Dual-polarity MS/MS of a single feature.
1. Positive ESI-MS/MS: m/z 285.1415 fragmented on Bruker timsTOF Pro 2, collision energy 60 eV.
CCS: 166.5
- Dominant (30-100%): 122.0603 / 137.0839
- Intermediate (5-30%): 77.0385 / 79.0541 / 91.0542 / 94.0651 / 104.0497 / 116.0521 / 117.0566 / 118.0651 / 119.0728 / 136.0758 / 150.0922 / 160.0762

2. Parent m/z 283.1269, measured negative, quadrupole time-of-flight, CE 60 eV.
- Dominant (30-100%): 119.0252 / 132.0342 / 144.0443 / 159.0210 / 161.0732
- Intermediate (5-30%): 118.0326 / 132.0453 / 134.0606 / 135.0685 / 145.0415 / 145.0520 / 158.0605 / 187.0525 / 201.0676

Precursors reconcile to 284.1342 from 285.1415 as [M+H]+, 284.1342 from 283.1269 as [M-H]-.
{"formula": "C14H18F2N2O2", "fragments": "from the [M-H]- precursor, 201.0676 C11H9N2O2-; 144.0443 C9H6NO-; 135.0685 C8H9NO-; 134.0606 C8H8NO-; 132.0453 C8H6NO-", "smiles": "CC(C)c1cc(C(=O)N(CC(F)F)C2CC2)cc(O)n1"}
